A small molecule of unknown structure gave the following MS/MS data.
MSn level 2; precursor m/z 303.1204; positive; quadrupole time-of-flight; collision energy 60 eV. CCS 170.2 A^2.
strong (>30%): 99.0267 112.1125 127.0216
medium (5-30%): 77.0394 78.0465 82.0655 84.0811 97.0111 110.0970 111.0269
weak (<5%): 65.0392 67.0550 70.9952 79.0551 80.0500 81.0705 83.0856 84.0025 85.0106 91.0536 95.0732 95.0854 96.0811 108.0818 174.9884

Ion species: [M+H]+
MolecularFormula: C13H22N2O2S2
Which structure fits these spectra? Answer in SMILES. Cc1cc(S(=O)(=O)NCCC2CCCNC2)sc1C
